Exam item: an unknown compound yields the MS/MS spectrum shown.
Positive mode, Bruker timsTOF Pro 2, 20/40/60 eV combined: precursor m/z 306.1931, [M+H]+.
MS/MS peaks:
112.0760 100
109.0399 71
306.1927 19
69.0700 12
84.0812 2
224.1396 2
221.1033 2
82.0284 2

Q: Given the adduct [M+H]+, what is the neutral mass? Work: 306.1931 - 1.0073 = 305.1858 Da.
Taking C15H23N5O2 from the 10 candidates at 10 ppm (+2.1 ppm error, RDBE 7).
Product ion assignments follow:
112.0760 C6H10NO+, loss of C9H14N4O
109.0399 C5H5N2O+, loss of C10H19N3O
69.0700 C5H9+, loss of C10H15N5O2
Fragment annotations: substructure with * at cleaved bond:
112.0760 *C(=O)N1CCCCC1
109.0399 *C(=O)c1cnn(C)c1
69.0700 *CCCCC*
Identified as Cn1cc(C(=O)N2CCN(C(=O)N3CCCCC3)CC2)cn1 (molecular formula C15H23N5O2).
